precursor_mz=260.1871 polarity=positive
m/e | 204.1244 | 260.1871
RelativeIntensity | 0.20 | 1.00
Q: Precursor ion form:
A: [M+H]+
Q: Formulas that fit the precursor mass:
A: C14H21N5 (+0.5 ppm), C11H22FN5O (-3.9 ppm)
Q: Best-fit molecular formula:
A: C14H21N5
Q: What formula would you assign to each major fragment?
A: 204.1244 C10H14N5+
Q: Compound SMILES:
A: CC(C)c1nccc(Nc2cnn(C(C)(C)C)c2)n1
Q: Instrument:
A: Orbitrap ID-X
Q: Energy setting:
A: 20% (normalized)
